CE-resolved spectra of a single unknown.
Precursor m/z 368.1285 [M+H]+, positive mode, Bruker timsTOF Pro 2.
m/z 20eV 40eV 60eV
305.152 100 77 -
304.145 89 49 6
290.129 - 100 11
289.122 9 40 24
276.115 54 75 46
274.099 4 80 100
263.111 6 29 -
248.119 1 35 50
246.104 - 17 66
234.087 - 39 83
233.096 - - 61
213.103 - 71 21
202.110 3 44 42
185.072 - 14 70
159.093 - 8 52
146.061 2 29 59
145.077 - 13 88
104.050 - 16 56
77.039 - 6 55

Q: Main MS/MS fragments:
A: 146.061 C9H8NO+; 104.050 C7H6N+; 77.039 C6H5+
Q: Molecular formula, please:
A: C19H18ClN5O
Q: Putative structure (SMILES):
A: c1ccc(-n2cc(C(=O)N3CCCN(C)c4ccc(Cl)cc43)nn2)cc1
